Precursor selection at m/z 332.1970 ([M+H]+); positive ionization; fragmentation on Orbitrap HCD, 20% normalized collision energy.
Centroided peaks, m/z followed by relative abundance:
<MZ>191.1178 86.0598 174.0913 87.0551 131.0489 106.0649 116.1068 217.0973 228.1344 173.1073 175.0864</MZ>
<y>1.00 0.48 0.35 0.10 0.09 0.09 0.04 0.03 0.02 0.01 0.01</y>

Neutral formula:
C18H25N3O3
Can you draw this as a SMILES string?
C1(O)CCC(NC(=O)N2CCNC(=O)CC2c2ccccc2)CC1
